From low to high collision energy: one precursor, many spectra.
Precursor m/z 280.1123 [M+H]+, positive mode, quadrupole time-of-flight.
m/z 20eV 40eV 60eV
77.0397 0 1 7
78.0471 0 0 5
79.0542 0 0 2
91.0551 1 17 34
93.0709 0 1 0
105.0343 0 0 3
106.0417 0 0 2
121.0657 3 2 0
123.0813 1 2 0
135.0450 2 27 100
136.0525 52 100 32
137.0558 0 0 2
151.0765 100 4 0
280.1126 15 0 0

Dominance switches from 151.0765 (C9H11O2+) to 135.0450 (C8H7O2+) across the collision energy range.
FRAGMENTS	151.0765 C9H11O2+, 135.0450 C8H7O2+, 91.0551 C7H7+
FORMULA	C13H17N3O2S
SMILES	CCc1nnc(NCc2cccc(OC)c2OC)s1
